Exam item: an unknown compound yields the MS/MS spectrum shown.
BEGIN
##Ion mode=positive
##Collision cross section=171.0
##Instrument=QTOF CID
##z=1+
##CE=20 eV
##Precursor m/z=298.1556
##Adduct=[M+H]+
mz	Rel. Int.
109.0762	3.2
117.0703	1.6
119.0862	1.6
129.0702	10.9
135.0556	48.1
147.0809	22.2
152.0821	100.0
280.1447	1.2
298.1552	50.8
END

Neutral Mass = 297.1477
Formula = C17H19N3O2
Rdbe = 10
Smiles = O=C(NC1c2ccccc2CCC1O)c1cnn2c1CCC2
